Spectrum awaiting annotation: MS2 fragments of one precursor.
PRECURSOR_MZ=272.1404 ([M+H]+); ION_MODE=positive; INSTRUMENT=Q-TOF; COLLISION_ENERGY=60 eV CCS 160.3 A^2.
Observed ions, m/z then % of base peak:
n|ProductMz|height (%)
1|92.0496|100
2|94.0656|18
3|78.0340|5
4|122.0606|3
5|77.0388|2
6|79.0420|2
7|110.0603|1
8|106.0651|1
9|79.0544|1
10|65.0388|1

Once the [M+H]+ adduct is accounted for, M = 272.1404 - 1.0073 = 271.1331 Da.
Q: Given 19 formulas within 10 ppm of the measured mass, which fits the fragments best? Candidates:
C12H18FN3O3 -0.4 ppm, 100%
C8H17N9S +1.3 ppm, 100%
C15H17N3O2 +3.9 ppm, 100%
C10H18ClN7 +7.0 ppm, 100%
C10H15F2N7 -9.5 ppm, 100%
Fragment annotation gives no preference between C15H17N3O2 and C8H17N9S; C15H17N3O2 is the formula (+3.9 ppm, RDBE 9).
What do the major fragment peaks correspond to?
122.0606 C7H8NO+, loss of C8H10N2O
94.0656 C6H8N+, loss of C9H10N2O2
92.0496 C6H6N+, loss of C9H12N2O2
78.0340 C5H4N+, loss of C10H14N2O2
Structural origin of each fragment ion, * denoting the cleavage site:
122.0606 *Cc1cccnc1OC
94.0656 *Cc1cccnc1*
92.0496 *Cc1cccnc1*
78.0340 *c1cccnc1*
The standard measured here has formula C15H17N3O2 and structure COc1ncccc1CNC(C(N)=O)c1ccccc1.
